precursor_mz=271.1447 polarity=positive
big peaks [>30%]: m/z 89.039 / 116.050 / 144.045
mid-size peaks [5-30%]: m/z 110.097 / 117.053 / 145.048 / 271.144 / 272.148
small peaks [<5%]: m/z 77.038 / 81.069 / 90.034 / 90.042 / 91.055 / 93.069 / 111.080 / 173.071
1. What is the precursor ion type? [M+H]+
2. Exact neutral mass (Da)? 270.1368
3. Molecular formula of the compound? C16H18N2O2
4. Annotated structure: Cc1ccc(C(=O)N2CC(C3CCOC3)C2)cc1C#N
5. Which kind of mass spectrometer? Bruker timsTOF Pro 2
6. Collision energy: stepped 20/40/60 eV
7. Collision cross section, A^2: 169.4
